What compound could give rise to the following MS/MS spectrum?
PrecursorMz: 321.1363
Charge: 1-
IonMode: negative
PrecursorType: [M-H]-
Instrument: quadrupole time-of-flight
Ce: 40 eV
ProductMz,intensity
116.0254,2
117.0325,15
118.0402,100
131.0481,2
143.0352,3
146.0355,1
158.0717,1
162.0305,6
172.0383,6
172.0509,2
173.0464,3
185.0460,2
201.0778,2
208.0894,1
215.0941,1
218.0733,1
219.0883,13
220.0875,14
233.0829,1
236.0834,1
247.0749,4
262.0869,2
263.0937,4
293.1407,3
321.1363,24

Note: [M-H]- assumed; M = 321.1363 + 1.0073 = 322.1436 Da.
Accurate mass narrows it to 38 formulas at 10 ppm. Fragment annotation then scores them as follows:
C9H20FN8O2P +1.5 ppm, 91%
C18H18N4O2 +1.9 ppm, 100%
C13H19ClN8 +4.5 ppm, 92%
C11H15FN10O +6.7 ppm, 100%
C13H16F2N8 -9.4 ppm, 90%
Coverage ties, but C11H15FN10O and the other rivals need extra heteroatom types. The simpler C18H18N4O2 is right (+1.9 ppm; RDBE 12).
Given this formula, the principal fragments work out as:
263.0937 C15H11N4O-, loss of C3H6O
219.0883 C10H11N4O2-, loss of C8H6
173.0464 C8H5N4O-, loss of C10H12O
118.0402 C6H4N3-, loss of C12H13NO2
Assigned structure c1cccc(C2CN(C(=O)c3ccc4nc[nH]c4n3)CCCO2)c1; molecular formula C18H18N4O2.
